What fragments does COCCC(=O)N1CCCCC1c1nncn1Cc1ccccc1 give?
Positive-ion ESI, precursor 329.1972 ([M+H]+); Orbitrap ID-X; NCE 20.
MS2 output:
84.081 29 C5H10N+
91.054 11 C7H7+
160.087 100 C9H10N3+
170.118 8 C9H16NO2+
243.161 35 C14H19N4+
246.124 8
297.171 3 C17H21N4O+
329.197 50 C18H25N4O2+
